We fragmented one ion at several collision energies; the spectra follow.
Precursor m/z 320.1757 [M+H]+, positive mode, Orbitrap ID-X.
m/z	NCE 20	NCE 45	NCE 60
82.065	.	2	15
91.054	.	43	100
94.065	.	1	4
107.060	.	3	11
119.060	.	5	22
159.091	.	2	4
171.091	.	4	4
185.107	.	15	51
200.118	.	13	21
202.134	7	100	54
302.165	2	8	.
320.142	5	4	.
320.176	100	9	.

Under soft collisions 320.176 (C20H22N3O+) leads; under hard collisions 91.054 (C7H7+) leads.
Question: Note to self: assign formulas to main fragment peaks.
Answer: 202.134 C12H16N3+, 200.118 C12H14N3+, 185.107 C12H13N2+, 119.060 C7H7N2+, 91.054 C7H7+, 82.065 C5H8N+
Question: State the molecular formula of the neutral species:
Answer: C20H21N3O
Question: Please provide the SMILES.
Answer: O=C(Cc1ccccc1)N1CCC(c2nc3ccccc3[nH]2)CC1
